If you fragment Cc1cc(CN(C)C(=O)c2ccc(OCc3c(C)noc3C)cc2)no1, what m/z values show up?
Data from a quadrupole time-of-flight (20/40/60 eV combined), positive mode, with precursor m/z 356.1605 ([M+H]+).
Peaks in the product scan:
high: m/z 121.0292 [C7H5O2+]
mid: m/z 110.0607 [C6H8NO+]	93.0340 [C6H5O+]	230.0819 [C13H12NO3+]	68.0497 [C4H6N+]
Ion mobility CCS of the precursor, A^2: 192.2
